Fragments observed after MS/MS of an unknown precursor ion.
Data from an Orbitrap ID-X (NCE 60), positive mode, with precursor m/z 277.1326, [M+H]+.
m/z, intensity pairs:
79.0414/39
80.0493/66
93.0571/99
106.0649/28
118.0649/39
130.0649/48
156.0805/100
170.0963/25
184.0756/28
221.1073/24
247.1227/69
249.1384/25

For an [M+H]+ ion, the uncharged species has mass 277.1326 - 1.0073 = 276.1253 Da.
5 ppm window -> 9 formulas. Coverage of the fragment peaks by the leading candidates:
C8H14F2N8O -2.0 ppm, 100%
C11H13FN8 +2.2 ppm, 79%
C18H16N2O -3.4 ppm, 100%
C10H18ClFN6 -4.4 ppm, 65%
Rather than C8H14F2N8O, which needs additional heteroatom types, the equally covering C18H16N2O is selected (-3.4 ppm, RDBE 12).
Reading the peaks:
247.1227 C17H15N2+, loss of formaldehyde (CH2O)
184.0756 C12H10NO+, loss of C6H7N
156.0805 C11H10N+, loss of C7H7NO
130.0649 C9H8N+, loss of C9H9NO
118.0649 C8H8N+, loss of C10H9NO
80.0493 C5H6N+, loss of C13H11NO
79.0414 C5H5N+, loss of C13H12NO
Q: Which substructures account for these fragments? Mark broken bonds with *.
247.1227 *C(=Cc1ccncc1)CCCC(*)=Cc1ccncc1
Conclusion: SC66, C18H16N2O, O=C1C(=Cc2ccncc2)CCCC1=Cc1ccncc1.
